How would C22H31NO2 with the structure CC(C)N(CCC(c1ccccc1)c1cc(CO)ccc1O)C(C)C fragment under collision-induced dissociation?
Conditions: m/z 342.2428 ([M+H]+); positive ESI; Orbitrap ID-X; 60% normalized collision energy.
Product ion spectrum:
INTENSE [above 30% of base peak]: 91.0540,105.0697,133.0647,167.0855,195.0804
MODERATE [5-30%]: 107.0490,145.0647,223.1117
